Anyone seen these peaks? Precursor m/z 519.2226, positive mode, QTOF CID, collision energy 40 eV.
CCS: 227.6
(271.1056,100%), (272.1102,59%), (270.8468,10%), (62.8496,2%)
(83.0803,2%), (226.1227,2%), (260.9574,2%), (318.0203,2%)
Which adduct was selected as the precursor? [2M+Na]+. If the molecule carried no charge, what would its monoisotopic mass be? 248.1161. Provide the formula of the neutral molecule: C13H16N2O3. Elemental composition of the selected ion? C26H32N4NaO6+. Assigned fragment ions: 271.1056 C13H16N2NaO3+.
